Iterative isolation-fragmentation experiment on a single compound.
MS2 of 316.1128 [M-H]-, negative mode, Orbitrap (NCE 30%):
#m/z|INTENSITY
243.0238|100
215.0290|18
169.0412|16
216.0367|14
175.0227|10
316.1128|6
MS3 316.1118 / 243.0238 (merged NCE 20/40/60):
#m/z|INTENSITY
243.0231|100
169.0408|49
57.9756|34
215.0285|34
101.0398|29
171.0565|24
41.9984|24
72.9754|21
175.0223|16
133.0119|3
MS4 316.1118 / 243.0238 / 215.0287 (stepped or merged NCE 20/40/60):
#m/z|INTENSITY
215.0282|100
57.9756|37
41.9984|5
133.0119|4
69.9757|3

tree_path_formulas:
C16H18N3O2S-, minus C4H11N gives C12H7N2O2S-, minus CO gives C11H7N2OS-
Top-ranked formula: C16H19N3O2S
Annotated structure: CCN(CC)C(=O)CSc1nc(=O)cc(-c2ccccc2)[nH]1
